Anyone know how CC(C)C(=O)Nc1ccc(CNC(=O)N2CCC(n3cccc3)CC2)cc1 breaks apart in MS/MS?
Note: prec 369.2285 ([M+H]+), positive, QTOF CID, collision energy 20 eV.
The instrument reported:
176.1078 999 C11H14NO+
106.0657 307 C7H8N+
164.1077 140 C10H14NO+
151.1232 53 C9H15N2+
369.2304 35 C21H29N4O2+
326.2237 30
206.1302 25 C11H16N3O+
